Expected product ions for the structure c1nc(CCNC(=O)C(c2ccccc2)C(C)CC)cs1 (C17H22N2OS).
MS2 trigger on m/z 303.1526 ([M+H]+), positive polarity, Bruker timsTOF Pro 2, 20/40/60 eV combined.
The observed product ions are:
mz_values = [91.0556,105.0709,129.0492,303.1531,112.0227,147.1178,285.1429,103.0552,100.0229,79.0556,77.0402,85.0120]
intensity_values = [100,85,55,41,31,28,8,5,5,4,4,3]
assignment = ["C7H7+","","C5H9N2S+","C17H23N2OS+","C5H6NS+","C11H15+","C17H21N2S+","C8H7+","C4H6NS+","C6H7+","C6H5+",""]
Ion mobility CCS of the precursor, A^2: 174.7
